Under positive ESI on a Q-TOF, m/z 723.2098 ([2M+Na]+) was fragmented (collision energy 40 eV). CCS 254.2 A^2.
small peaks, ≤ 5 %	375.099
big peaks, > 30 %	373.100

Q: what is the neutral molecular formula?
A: C17H19FN2O3S
Q: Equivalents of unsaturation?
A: 9
